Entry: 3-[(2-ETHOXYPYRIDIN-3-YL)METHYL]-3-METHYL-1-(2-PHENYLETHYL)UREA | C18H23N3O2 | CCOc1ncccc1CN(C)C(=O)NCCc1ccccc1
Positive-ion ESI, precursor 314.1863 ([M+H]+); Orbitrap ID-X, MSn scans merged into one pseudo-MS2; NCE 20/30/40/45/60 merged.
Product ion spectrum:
x = np.array([51.0229, 53.0385, 65.0385, 80.0493, 92.0493, 96.0442, 105.0696, 108.0441, 110.0598, 136.0753, 139.0861, 144.0556, 145.0395, 162.0661, 258.1601, 314.1864])
intensity = np.array([4, 41, 25, 55, 8, 8, 7, 100, 34, 88, 30, 9, 5, 16, 5, 17])
ann = ["", "", "", "C5H6N+", "C6H6N+", "C5H6NO+", "C8H9+", "C6H6NO+", "C6H8NO+", "C8H10NO+", "C7H11N2O+", "C8H6N3+", "C8H5N2O+", "C8H8N3O+", "C15H20N3O+", "C18H24N3O2+"]
